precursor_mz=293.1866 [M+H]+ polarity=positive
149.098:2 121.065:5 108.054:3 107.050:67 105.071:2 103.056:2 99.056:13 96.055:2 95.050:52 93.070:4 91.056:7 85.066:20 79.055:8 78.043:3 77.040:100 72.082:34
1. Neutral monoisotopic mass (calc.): 292.1787
2. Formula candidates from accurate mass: C16H24N2O3 (+2.2 ppm), C14H26F2N2S (+2.9 ppm), C9H21FN8O2 (+7.4 ppm), C16H27ClF2 (+8.2 ppm); 13 CHNOPSFCl formulas within 10 ppm
3. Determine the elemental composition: C16H24N2O3
4. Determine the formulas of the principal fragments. 107.050 C7H7O+; 95.050 C6H7O+; 85.066 C5H9O+; 77.040 C6H5+; 72.082 C4H10N+
5. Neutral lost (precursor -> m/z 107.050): C9H18N2O2
6. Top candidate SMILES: CC(NC(=O)NC1(C)CCOC1)C(C)Oc1ccccc1
7. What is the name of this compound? 3-(3-methyloxolan-3-yl)-1-(3-phenoxybutan-2-yl)urea
8. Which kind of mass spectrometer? Bruker timsTOF Pro 2
9. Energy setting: 60 eV
10. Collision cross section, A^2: 168.4
